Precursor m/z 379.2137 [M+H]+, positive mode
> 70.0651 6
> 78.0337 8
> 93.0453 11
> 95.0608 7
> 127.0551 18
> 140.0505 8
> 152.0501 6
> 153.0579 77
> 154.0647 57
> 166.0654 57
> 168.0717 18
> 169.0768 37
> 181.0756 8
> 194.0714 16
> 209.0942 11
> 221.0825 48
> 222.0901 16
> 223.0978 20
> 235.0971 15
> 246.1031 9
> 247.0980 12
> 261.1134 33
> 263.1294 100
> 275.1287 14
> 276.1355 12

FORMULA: C22H26N4O2
FRAGMENTS: 263.1294 C16H15N4+, 261.1134 C16H13N4+, 221.0825 C13H9N4+
DIAGNOSTIC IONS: 70.0651 = pyrrolinium (proline/pyrrolidine immonium)
SMILES: COC1CCN(c2nnc(-c3cccc4ccccc34)n2CC2CCOC2)C1
NAME: 3-[(3S)-3-methoxypyrrolidin-1-yl]-5-(naphthalen-1-yl)-4-[(oxolan-3-yl)methyl]-4H-1,2,4-triazole
INSTRUMENT: Bruker timsTOF Pro 2
COLLISION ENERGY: 60 eV
CCS: 190.6
